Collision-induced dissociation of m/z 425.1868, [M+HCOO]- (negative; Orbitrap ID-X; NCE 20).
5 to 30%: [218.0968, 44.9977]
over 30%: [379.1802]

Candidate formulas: C26H24N2O (-0.7 ppm), C21H24F4N2 (+2.7 ppm), C13H28F4N4O2S (+4.4 ppm); 30 CHNOPSFCl formulas within 5 ppm. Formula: C26H24N2O. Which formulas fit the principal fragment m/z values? 379.1802 C26H23N2O-; 218.0968 C16H12N-. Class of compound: Phenylquinolines. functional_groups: amide, benzene ring, pyridine. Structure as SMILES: c1ccc2nc(-c3ccccc3)c(C)c(C(=O)NC(CC)c3ccccc3)c2c1.
